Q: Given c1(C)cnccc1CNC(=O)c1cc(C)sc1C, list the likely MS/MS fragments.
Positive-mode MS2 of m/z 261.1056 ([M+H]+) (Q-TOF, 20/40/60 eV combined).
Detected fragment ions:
67.0546 ... 45
70.9955 ... 21
77.0390 ... 87
78.0463 ... 45
94.0656 ... 83
106.0656 ... 124
111.0267 ... 151
121.0765 ... 74
139.0218 ... 702
141.0184 ... 41
261.1061 ... 999
